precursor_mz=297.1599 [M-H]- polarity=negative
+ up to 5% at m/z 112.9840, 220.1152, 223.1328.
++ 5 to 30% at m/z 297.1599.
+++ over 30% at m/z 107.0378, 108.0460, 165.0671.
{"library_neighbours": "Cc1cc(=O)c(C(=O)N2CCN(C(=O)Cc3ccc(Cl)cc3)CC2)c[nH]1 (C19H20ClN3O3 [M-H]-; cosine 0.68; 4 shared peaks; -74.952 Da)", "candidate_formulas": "C15H26ClF3 (-1.1 ppm), C11H19FN8O (+2.0 ppm), C18H22N2O2 (-3.2 ppm), C10H24ClFN6O (-4.2 ppm), C14H18N8 (+5.8 ppm); 23 CHNOPSFCl formulas within 10 ppm", "formula": "C18H22N2O2", "smiles": "c1cc(C)cc(C(C)N(C)C(=O)c2c[nH]c(C)cc2=O)c1C", "instrument": "Bruker timsTOF Pro 2", "collision_energy": "40 eV", "ccs": "177.0"}
